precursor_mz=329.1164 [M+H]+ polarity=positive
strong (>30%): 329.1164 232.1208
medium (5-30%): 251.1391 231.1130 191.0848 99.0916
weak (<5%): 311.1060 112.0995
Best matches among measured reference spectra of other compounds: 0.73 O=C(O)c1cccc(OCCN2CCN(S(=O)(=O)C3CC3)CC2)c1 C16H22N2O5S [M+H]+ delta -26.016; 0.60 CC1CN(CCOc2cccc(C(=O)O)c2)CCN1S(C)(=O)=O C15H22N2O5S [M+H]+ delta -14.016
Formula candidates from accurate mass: C14H20N2O5S (-0.5 ppm), C12H22FO7P (+1.2 ppm), C17H16F4O2 (+1.5 ppm), C20H18F2S (-1.8 ppm), C9H15F3N6O4 (-4.8 ppm); 35 CHNOPSFCl formulas within 5 ppm
Formula: C14H20N2O5S
Main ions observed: 311.1060 C14H19N2O4S+, 251.1391 C13H19N2O3+, 232.1208 C13H16N2O2+, 231.1130 C13H15N2O2+, 191.0848 C7H15N2O2S+, 112.0995 C6H12N2+, 99.0916 C5H11N2+
Neutral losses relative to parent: H2O (water) to 311.1060
Enter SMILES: CS(=O)(=O)N1CCN(CCOc2cccc(C(=O)O)c2)CC1
MS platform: Orbitrap ID-X
Which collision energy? NCE 20
